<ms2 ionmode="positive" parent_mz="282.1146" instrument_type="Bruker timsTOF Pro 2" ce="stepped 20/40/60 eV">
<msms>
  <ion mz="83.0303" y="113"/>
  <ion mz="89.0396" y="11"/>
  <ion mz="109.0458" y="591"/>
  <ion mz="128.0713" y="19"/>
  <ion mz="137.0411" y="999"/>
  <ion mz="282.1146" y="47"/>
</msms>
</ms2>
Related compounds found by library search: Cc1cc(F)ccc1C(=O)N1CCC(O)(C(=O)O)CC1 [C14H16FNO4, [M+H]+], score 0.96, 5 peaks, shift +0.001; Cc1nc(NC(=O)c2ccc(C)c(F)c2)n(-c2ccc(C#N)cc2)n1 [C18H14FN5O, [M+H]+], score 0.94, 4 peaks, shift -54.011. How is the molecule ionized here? [M+H]+. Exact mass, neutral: 281.1063. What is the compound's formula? C14H16FNO4. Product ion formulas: 137.0411 C8H6FO+, 109.0458 C7H6F+. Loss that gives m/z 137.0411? C6H11NO3. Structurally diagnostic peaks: 109.0458 = fluorobenzyl. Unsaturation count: 7. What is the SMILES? Cc1ccc(F)cc1C(=O)N1CCOC(CC(=O)O)C1.
